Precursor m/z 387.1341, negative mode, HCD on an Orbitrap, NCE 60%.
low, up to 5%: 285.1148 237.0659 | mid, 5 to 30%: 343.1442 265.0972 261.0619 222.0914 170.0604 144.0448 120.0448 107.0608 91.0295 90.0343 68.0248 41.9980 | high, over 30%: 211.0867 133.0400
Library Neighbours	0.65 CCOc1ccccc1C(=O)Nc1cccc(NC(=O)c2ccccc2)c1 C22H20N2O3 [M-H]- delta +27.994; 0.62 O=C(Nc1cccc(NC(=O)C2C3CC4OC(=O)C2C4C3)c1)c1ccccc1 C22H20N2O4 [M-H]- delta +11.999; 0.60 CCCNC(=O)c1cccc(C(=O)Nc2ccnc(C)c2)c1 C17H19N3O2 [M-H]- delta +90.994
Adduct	[M-H]-
Neutral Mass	388.1423
Candidate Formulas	C23H20N2O4 (-2.4 ppm), C16H34ClO2PS2 (-3.2 ppm), C11H17F5N8O2 (+4.9 ppm); 65 CHNOPSFCl formulas within 5 ppm
Formula	C23H20N2O4
Fragments	265.0972 C16H13N2O2-; 222.0914 C15H12NO-; 211.0867 C13H11N2O-; 133.0400 C7H5N2O-; 120.0448 C7H6NO-; 107.0608 C6H7N2-; 90.0343 C6H4N-; 41.9980 CNO-
Smiles	O=C(CCc1ccccc1)Nc1cccc(NC(=O)c2ccccc2C(=O)O)c1
